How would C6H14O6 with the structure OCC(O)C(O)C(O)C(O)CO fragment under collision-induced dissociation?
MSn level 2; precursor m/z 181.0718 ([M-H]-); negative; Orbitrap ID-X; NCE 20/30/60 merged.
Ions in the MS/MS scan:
(41.0028, 6.7)
(43.0184, 7.7)
(55.0183, 15.2)
(59.0132, 52.3)
(71.0132, 49.7)
(83.0132, 7.2)
(85.0288, 8.6)
(89.0238, 36.7)
(101.0237, 74.0)
(119.0342, 11.1)
(163.0603, 19.9)
(181.0709, 100.0)
